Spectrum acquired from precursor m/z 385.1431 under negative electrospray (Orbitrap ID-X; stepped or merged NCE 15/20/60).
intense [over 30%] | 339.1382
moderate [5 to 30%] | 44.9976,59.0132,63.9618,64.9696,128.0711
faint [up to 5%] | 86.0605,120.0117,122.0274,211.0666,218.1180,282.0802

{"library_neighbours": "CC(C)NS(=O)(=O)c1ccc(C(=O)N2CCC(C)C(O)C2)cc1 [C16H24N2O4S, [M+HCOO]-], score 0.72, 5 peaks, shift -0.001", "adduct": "[M+HCOO]-", "formula": "C16H24N2O4S", "fragments": "339.1382 C16H23N2O4S-; 128.0711 C6H10NO2-; 122.0274 C3H8NO2S-; 64.9696 HO2S-; 63.9618 O2S-", "smiles": "c1cc(CCC(=O)N2CCOCC2)ccc1S(=O)(=O)NCCC"}
